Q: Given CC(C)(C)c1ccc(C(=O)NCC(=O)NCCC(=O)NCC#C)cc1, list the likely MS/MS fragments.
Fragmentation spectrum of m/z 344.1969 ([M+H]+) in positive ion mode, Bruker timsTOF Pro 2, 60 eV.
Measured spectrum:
Intense, >30%: 161.097 [C11H13O+], 146.074, 118.078 [C9H10+]. Moderate, 5-30%: 105.071, 91.055, 133.102 [C10H13+], 117.070 [C9H9+]. Faint, <5%: 131.086 [C10H11+], 115.055 [C9H7+], 103.055, 77.040 [C6H5+], 93.071, 79.055 [C6H7+], 131.050.
CCS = 200.1
